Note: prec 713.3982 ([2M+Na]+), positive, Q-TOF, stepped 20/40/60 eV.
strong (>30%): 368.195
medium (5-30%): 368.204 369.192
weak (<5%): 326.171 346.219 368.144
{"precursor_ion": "C38H54N6NaO6+", "formula": "C19H27N3O3", "rdbe": "8", "groups": "amide, tertiary amine, benzene ring, morpholine, pyrrolidine", "smiles": "CN1CCOC(CNC(=O)C2CCCN2C(=O)Cc2ccccc2)C1", "name": "N-[(4-methylmorpholin-2-yl)methyl]-1-(2-phenylacetyl)pyrrolidine-2-carboxamide"}
